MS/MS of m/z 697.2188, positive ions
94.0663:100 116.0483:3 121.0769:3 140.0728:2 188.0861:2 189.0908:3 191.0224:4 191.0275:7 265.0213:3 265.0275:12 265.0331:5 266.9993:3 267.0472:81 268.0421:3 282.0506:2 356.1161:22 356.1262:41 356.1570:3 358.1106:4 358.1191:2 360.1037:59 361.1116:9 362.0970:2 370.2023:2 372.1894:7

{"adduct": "[2M+Na]+", "formula": "C15H14F3N5O", "fragments": "360.1037 C15H14F3N5NaO+", "rdbe": "10", "smiles": "CN(Cc1cccn1C)C(=O)c1cc2nccc(C(F)(F)F)n2n1", "instrument": "Bruker timsTOF Pro 2", "collision_energy": "60 eV", "ccs": "248.7"}
